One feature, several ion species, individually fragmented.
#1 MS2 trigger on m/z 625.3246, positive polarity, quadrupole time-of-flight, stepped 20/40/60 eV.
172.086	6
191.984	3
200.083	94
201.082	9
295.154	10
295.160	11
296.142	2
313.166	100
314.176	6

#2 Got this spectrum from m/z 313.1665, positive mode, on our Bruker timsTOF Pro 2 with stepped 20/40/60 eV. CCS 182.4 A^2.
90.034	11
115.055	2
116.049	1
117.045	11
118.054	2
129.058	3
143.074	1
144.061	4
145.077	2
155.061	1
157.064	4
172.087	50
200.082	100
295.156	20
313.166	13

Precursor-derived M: 312.1587 from 625.3246 as [2M+H]+, 312.1592 from 313.1665 as [M+H]+.
{"formula": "C17H20N4O2", "fragments": "from the [2M+H]+ precursor, 313.166 C17H21N4O2+, 295.154 C17H19N4O+, 200.083 C11H10N3O+, 172.086 C10H10N3+", "smiles": "O=C(c1ccc(-c2n[nH]c(CC)n2)cc1)N1CC(O)C2(CC2)C1"}
